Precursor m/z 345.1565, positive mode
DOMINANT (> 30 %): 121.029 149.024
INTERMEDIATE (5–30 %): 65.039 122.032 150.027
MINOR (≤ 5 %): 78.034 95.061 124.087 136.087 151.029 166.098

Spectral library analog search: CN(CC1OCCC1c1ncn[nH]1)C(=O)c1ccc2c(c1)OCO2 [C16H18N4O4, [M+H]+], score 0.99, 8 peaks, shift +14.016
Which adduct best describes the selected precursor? [M+H]+
Molecular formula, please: C17H20N4O4
Parent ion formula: C17H21N4O4+
Annotation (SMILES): C1CC(c2nc(C)n[nH]2)C(CN(C)C(=O)c2ccc3c(c2)OCO3)O1
MS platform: Bruker timsTOF Pro 2
Collision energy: 60 eV
Collision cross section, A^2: 183.1
